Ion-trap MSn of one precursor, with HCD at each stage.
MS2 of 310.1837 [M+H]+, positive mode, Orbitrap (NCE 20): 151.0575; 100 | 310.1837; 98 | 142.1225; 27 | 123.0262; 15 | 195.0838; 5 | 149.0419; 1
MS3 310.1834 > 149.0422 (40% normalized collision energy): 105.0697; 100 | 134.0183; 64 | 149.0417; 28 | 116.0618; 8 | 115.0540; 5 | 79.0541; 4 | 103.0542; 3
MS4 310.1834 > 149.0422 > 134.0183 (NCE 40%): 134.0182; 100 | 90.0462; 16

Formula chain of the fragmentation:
C17H28NO2S+ -(C8H19NO2)-> C9H9S+ -(CH3)-> C8H6S+
1. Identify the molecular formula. C17H27NO2S
2. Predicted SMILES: Cc1ccc(SCCOCCN2CC(C)OC(C)C2)cc1
